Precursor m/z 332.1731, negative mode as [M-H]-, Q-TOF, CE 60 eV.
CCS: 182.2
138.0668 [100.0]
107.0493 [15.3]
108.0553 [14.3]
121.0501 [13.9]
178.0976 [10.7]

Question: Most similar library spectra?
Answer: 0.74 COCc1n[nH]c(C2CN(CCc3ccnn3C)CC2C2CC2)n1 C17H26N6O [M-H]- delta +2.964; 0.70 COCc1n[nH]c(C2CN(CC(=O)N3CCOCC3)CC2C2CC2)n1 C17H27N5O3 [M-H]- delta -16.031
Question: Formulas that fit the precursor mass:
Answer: C16H23N5O3 (+0.9 ppm), C13H27ClF3N3O (+2.7 ppm), C14H20FN9 (-6.6 ppm), C16H23F4N3 (-7.3 ppm); 21 CHNOPSFCl formulas within 10 ppm
Question: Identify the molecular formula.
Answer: C16H23N5O3
Question: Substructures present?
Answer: methoxy; tertiary amine; pyrrolidine
Question: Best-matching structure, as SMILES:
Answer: COc1cc(CN2CC(c3nc(COC)n[nH]3)C(C3CC3)C2)on1
